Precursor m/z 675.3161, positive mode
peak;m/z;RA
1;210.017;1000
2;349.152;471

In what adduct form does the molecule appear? [2M+Na]+. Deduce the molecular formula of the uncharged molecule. C19H22N2O3. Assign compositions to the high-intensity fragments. 349.152 C19H22N2NaO3+; 210.017 C10H5NNaO3+. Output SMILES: CC1CC2CCCCC2N1C(=O)c1ccc(-c2ccco2)[nH]c1=O. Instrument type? Bruker timsTOF Pro 2. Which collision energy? 60 eV. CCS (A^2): 272.6.
